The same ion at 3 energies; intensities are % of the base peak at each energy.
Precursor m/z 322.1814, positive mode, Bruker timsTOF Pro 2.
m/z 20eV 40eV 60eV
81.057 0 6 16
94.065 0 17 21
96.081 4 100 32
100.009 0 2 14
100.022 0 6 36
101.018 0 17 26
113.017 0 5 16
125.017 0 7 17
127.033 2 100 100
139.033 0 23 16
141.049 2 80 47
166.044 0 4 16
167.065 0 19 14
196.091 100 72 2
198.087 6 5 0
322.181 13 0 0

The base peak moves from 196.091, C9H14N3S+, at the lowest energy to 127.033, C5H7N2S+, at the highest.
ADDUCT	[M+H]+
FORMULA	C14H23N7S
SMILES	CCCCn1nnnc1CN1CCN(c2nccs2)C(C)C1
